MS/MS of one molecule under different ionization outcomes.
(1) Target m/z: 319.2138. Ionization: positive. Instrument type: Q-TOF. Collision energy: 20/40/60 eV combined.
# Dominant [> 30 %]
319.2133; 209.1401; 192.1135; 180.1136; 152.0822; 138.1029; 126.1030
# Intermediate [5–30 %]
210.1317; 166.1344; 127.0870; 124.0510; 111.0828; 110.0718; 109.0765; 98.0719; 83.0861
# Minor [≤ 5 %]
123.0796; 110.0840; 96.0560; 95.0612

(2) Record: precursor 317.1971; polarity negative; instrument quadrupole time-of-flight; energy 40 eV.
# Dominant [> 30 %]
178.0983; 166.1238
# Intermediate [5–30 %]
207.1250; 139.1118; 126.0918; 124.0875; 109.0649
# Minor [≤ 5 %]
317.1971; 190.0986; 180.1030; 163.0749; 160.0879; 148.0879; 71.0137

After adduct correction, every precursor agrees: 318.2065 from 319.2138 as [M+H]+; 318.2044 from 317.1971 as [M-H]-.
MolecularFormula: C17H26N4O2. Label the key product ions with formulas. from the [M-H]- precursor, 178.0983 C9H12N3O-, 166.1238 C10H16NO-, 139.1118 C9H15O-, 126.0918 C7H12NO-, 124.0875 C6H10N3-. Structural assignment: CCc1cc(NC(=O)C2CN(C(=O)C3CCCCC3)C2)n(C)n1.
